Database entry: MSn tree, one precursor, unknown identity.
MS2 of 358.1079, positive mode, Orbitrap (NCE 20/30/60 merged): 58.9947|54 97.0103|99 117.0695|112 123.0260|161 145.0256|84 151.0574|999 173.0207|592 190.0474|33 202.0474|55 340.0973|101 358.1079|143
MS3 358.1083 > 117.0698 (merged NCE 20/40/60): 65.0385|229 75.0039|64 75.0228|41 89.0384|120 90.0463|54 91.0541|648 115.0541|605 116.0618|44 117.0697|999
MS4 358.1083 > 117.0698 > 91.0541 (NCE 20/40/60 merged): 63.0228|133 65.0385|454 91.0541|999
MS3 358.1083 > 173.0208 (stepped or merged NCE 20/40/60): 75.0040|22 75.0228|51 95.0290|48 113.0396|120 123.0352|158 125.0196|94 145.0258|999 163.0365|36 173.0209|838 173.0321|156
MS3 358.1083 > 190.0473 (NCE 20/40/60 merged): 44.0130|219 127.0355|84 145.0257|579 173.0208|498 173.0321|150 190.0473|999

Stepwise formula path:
C17H19F3NO2S+ -(C9H15NOS)-> C8H4F3O+
C17H19F3NO2S+ -(C9H12OS)-> C8H7F3NO+
Adduct	[M+H]+
Formula	C17H18F3NO2S
Smiles	c1cscc1C(CCO)CCNC(=O)c1cccc(C(F)(F)F)c1
